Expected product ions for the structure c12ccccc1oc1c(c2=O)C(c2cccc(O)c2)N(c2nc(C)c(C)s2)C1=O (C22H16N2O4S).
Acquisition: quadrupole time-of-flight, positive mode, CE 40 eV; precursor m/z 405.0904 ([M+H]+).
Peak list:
155.0285, 100 C6H7N2OS+ | 249.0577, 19 | 251.0712, 59 C16H11O3+ | 253.0614, 20 | 283.0544, 26 C15H11N2O2S+
311.0494, 26 C16H11N2O3S+ | 377.0966, 31 C21H17N2O3S+ | 405.0923, 37 C22H17N2O4S+
